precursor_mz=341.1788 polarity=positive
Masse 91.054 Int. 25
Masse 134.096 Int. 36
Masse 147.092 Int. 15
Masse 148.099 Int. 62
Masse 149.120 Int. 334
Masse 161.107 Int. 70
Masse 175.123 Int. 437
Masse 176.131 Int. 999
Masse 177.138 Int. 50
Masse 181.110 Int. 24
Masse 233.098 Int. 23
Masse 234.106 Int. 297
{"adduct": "[M+H]+", "candidate_formulas": "C17H26FN2O2P (-0.2 ppm), C11H20N10O3 (-1.4 ppm), C19H24N4S (-1.9 ppm), C13H29ClN4O2S (+4.6 ppm); 19 CHNOPSFCl formulas within 5 ppm", "formula": "C19H24N4S", "precursor_ion": "C19H25N4S+", "fragments": "234.106 C12H16N3S+, 177.138 C11H17N2+, 176.131 C11H16N2+, 175.123 C11H15N2+, 161.107 C10H13N2+, 149.120 C10H15N+, 148.099 C9H12N2+, 134.096 C9H12N+", "groups": "aniline nitrogen; benzene ring", "smiles": "CCN(CC)c1ccc(C=NNC(=S)NCc2ccccc2)cc1", "instrument": "Orbitrap ID-X", "collision_energy": "NCE 30"}
